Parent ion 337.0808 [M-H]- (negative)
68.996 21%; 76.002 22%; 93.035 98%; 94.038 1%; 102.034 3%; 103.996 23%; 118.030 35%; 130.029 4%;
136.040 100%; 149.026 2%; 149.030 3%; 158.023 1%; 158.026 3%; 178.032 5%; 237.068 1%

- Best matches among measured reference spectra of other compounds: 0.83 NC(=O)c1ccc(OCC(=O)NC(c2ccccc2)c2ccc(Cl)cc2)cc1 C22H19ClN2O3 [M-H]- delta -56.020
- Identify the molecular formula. C16H13F3N2O3
- Any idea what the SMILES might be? NC(=O)c1ccc(Oc2ccc(C(=O)NCC(F)(F)F)cc2)cc1
- Instrument: Bruker timsTOF Pro 2
- Which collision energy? 60 eV
- Collision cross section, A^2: 183.7
